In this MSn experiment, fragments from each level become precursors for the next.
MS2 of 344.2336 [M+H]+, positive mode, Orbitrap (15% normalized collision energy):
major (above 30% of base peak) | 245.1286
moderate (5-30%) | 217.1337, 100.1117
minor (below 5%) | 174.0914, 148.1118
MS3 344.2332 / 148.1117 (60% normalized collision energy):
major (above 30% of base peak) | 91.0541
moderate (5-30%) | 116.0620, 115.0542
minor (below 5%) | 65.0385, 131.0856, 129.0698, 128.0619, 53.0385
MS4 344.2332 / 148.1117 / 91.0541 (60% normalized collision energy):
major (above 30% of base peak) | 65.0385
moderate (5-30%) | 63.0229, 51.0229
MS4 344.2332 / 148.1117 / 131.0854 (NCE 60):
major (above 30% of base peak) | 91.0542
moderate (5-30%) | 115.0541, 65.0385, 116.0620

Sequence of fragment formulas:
C20H30N3O2+, minus C10H16N2O2 gives C10H14N+, minus C3H7N gives C7H7+
C20H30N3O2+, minus C10H16N2O2 gives C10H14N+, minus H3N gives C10H11+
- Molecular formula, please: C20H29N3O2
- SMILES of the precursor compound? CC(NC(=O)N1CCCC1c1ccccc1)C(=O)N1CCCCC1C
